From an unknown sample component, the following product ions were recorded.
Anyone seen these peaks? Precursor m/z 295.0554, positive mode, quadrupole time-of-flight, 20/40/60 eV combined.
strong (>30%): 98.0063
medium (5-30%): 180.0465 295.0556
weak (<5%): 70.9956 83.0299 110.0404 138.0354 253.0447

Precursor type [M+H]+; M(neutral) = 295.0554 - 1.0073 = 294.0481 Da.
Mass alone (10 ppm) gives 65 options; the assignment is C13H11FN2O3S, error +2.3 ppm, RDBE 9.
Identify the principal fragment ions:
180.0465 C9H7FNO2+, loss of C4H5NOS
110.0404 C6H5FN+, loss of C7H7NO3S
98.0063 C4H4NS+, loss of C9H8FNO3
So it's O=C(C)Nc1ccc(F)c(C(=O)OCc2cncs2)c1, which fits C13H11FN2O3S.
